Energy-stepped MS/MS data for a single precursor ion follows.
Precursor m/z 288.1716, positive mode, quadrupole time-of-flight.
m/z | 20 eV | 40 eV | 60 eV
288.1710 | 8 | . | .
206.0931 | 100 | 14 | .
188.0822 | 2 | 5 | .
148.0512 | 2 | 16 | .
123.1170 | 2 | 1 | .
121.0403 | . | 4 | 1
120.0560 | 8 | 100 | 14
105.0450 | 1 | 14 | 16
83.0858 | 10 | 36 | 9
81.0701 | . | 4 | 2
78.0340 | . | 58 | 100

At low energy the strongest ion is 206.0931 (C10H12N3O2+), but at high energy 78.0340 (C5H4N+) outgrows it.
{"adduct": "[M+H]+", "fragments": "206.0931 C10H12N3O2+; 148.0512 C7H6N3O+; 120.0560 C6H6N3+; 105.0450 C6H5N2+; 83.0858 C6H11+; 78.0340 C5H4N+", "formula": "C16H21N3O2", "smiles": "CCC(OC1CCCCC1)c1nc(-c2ccccn2)no1"}
